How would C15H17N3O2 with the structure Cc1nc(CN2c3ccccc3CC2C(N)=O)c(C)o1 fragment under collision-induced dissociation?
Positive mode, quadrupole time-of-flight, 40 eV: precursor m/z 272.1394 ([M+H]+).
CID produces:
69.0340[24]
110.0604[100]
118.0661[8]
130.0651[2]
